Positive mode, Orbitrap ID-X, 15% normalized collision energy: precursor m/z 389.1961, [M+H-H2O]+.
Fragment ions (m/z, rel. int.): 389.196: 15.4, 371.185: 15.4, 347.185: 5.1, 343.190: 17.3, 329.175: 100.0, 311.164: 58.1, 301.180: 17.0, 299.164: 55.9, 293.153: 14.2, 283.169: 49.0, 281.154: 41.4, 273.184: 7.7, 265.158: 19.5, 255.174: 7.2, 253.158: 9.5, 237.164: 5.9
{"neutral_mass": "406.1992", "formula": "C22H30O7", "precursor_ion": "C22H29O6+", "fragments": "371.185 C22H27O5+, 343.190 C21H27O4+, 329.175 C20H25O4+, 311.164 C20H23O3+, 301.180 C19H25O3+, 299.164 C19H23O3+, 283.169 C19H23O2+, 281.154 C19H21O2+", "np_class": "Terpenoids / Diterpenoids / Kaurane and Phyllocladane diterpenoids", "groups": "ester; ketone; alcohol", "smiles": "C=C1C(=O)C23C(O)C1CCC2C12COC3(O)C(O)C1C(C)(C)CCC2OC(C)=O", "name": "Lasiokaurin", "main_family": "Lamiaceae"}
